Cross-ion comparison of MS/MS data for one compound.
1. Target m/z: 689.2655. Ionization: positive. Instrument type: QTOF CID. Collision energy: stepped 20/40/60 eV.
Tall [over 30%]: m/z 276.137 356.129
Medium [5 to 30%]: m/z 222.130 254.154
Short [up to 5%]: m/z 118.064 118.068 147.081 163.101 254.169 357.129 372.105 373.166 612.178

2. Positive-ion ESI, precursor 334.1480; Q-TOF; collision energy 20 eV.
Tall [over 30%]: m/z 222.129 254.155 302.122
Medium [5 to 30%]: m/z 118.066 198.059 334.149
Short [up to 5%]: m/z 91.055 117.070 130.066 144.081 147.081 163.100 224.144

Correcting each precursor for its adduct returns 333.1381 from 689.2655 as [2M+Na]+; 333.1407 from 334.1480 as [M+H]+.
{"formula": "C18H23NO3S", "fragments": "from the [2M+Na]+ precursor, 356.129 C18H23NNaO3S+; 276.137 C17H19NNaO+; 254.154 C17H20NO+; 118.064 C8H8N+", "smiles": "COC(CNc1ccccc1CS(C)(=O)=O)Cc1ccccc1"}
